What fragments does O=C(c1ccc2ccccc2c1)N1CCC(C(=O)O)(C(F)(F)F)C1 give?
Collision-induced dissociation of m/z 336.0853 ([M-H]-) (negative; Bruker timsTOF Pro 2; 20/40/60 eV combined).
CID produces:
[292.095,50] C16H13F3NO- / [272.089,32] C16H12F2NO- / [253.082,4] / [252.083,100] C16H11FNO- / [232.077,29] C16H10NO- / [231.069,7] C16H9NO- / [206.097,6] C15H12N- / [204.086,3] / [204.047,15] / [170.062,9] / [167.052,2] / [128.056,3] / [109.027,19] C4H4F3- / [98.041,11] / [68.996,9] CF3-
CCS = 186.2
